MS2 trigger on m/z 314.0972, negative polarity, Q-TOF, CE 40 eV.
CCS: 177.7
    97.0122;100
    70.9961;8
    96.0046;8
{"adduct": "[M-H]-", "formula": "C16H17N3O2S", "smiles": "Cc1ccsc1C(=O)NC1CCN(C(=O)c2ccccn2)C1", "name": "3-methyl-N-[1-(pyridine-2-carbonyl)pyrrolidin-3-yl]thiophene-2-carboxamide"}
